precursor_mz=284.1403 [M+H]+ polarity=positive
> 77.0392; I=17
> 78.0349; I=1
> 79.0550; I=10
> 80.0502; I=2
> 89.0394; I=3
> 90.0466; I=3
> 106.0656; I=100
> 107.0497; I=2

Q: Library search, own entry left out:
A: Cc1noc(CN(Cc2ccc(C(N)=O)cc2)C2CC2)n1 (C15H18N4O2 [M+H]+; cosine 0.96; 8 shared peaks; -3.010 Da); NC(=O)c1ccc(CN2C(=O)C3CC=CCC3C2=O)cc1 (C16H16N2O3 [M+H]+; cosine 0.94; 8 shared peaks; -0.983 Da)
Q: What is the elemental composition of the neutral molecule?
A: C16H17N3O2
Q: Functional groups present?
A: amide, benzene ring, pyrimidine
Q: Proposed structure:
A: NC(=O)c1ccc(Cn2cnc(C3CCC3)cc2=O)cc1
Q: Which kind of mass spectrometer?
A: Bruker timsTOF Pro 2
Q: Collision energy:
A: 60 eV
Q: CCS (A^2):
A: 176.1
